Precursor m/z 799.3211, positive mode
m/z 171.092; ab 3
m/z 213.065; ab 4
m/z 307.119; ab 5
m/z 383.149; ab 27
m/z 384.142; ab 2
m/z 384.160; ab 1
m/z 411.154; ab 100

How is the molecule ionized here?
[2M+Na]+
exact_mass_neutral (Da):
388.1648
What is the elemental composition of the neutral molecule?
C21H20N6O2
Structure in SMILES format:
c1cccc(Cn2cc(CN(C)C(=O)Cn3nnc4ccccc4c3=O)cn2)c1
Which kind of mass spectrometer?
Bruker timsTOF Pro 2
Collision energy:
20/40/60 eV combined
CCS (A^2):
268.8
